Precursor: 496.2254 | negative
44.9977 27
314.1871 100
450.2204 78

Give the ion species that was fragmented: [M+HCOO]-. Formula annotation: C26H30FN3O3. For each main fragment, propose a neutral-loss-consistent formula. 450.2204 C26H29FN3O3-; 314.1871 C18H24N3O2-. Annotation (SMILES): O=C(NC(CN1CCCC1=O)c1ccccc1)C1CCCN(C(=O)Cc2ccc(F)cc2)C1. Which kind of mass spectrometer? Orbitrap ID-X. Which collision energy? 20% (normalized).
